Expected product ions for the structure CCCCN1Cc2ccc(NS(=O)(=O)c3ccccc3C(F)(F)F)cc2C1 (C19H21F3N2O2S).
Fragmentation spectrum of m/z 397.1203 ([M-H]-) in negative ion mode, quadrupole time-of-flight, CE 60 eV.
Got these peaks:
145.0263/0.81 188.1322/0.41 189.1383/0.48 217.0772/0.81 235.0667/1.00 273.0654/0.22 274.0714/0.68 275.0789/0.58
CCS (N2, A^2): 205.5
